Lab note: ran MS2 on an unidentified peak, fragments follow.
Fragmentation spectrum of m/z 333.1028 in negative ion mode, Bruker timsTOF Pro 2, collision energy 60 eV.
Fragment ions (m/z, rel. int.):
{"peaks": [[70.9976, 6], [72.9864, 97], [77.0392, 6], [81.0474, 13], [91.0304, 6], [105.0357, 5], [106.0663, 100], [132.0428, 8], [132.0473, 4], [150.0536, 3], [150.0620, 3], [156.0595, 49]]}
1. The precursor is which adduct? [M-H]-
2. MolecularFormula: C15H18N4O3S
3. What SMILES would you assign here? CC(C)(C)c1nnc(NC(=O)NCc2cccc(C(=O)O)c2)s1
